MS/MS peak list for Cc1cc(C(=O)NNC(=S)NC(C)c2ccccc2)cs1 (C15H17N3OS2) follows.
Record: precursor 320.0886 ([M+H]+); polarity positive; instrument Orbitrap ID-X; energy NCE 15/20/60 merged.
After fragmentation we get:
216.0262 49 C7H10N3OS2+
198.9995 9 C7H7N2OS2+
157.0430 100 C6H9N2OS+
125.0054 81 C6H5OS+
105.0697 54 C8H9+
103.0539 3 C8H7+
99.0260 45 C5H7S+
97.0103 6 C5H5S+
79.0539 4 C6H7+
59.0237 7 CH3N2O+
